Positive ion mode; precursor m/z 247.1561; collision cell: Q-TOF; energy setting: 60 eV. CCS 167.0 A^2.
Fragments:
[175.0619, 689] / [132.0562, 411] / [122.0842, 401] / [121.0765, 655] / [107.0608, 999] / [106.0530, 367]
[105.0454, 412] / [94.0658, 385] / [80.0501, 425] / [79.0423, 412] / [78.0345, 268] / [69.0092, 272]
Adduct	[M+H]+
Formula	C13H18N4O
Smiles	CN(C)c1cncc(-c2nc(C(C)(C)C)no2)c1
Name	5-(3-tert-butyl-1,2,4-oxadiazol-5-yl)-N,N-dimethylpyridin-3-amine
